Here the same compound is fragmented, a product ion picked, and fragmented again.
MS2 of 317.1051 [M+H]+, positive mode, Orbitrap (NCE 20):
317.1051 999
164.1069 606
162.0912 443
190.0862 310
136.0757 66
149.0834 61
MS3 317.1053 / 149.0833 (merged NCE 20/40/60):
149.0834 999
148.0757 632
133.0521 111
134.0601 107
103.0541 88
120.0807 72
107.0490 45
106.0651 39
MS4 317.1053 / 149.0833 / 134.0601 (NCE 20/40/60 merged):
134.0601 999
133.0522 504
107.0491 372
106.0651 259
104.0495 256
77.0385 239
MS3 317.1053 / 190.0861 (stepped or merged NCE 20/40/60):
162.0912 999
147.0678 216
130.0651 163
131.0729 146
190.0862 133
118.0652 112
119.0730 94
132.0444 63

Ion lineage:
C17H18ClN2O2+, minus C6H6ClN gives C11H12NO2+
{"formula": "C17H17ClN2O2", "smiles": "COc1ccc2c(c1)CCCN2C(=O)Nc1ccc(Cl)cc1"}
